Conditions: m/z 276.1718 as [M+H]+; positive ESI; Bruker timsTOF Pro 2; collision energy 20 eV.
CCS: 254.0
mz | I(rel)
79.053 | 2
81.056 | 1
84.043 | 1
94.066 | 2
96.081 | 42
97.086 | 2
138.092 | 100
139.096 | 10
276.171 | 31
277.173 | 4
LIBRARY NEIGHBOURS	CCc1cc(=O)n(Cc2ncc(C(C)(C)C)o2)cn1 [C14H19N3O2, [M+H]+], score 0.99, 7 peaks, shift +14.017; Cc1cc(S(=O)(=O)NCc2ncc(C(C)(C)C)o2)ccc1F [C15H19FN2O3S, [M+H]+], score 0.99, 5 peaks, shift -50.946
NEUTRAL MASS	275.1634
CANDIDATE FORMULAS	C15H21N3O2 (+4.2 ppm), C10H21F4N3O (+8.9 ppm), C10H19F2N7 (-9.0 ppm), C12H22F5N (-9.9 ppm); 11 CHNOPSFCl formulas within 10 ppm
FORMULA	C15H21N3O2
FRAGMENTS	138.092 C8H12NO+, 96.081 C6H10N+
SMILES	CC(C)c1cc(=O)n(Cc2ncc(C(C)(C)C)o2)cn1
